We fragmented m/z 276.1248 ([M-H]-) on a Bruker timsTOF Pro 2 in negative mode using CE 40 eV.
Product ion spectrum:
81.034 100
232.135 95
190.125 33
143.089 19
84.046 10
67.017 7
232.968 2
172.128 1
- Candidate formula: C15H19NO4
- Compute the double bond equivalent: 7
- SMILES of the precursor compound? O=C(O)C1CC2CCCCC2N1C(=O)c1ccc(C)o1
